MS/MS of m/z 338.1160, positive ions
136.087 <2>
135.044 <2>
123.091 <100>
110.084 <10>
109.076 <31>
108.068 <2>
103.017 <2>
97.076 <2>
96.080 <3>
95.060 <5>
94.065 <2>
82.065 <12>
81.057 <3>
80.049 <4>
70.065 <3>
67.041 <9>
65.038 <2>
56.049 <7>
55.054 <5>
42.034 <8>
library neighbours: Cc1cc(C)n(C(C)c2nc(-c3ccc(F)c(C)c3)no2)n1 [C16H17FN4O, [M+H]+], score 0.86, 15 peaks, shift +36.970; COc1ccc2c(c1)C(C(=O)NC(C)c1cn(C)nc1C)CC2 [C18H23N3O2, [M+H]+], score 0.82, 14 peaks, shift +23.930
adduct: [M+H]+
formula: C15H19N3O4S
smiles: c1cc(S(=O)(=O)NCCc2cc(C)n(C)n2)ccc1C(=O)OC
instrument: Orbitrap ID-X
collision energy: NCE 60
